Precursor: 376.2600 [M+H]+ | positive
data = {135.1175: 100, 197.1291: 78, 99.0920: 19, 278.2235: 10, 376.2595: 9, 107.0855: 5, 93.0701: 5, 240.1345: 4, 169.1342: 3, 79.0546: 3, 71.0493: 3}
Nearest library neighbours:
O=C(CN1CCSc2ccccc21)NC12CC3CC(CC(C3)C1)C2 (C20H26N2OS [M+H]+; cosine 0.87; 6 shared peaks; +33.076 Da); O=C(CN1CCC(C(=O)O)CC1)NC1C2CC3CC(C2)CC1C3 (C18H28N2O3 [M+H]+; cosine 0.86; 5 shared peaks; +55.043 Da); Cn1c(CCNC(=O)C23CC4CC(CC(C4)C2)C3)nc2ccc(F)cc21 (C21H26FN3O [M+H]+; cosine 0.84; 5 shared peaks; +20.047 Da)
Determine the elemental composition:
C21H33N3O3
Q: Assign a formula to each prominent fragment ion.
278.2235 C16H28N3O+; 240.1345 C11H18N3O3+; 197.1291 C10H17N2O2+; 169.1342 C9H17N2O+; 135.1175 C10H15+; 107.0855 C8H11+; 99.0920 C5H11N2+; 93.0701 C7H9+
Translate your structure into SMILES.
C1C2CC3CC(C2)CC1(NC(=O)CN1CCN(C(=O)C2CCCO2)CC1)C3
Instrument:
Bruker timsTOF Pro 2
Collision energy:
40 eV
CCS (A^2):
204.4
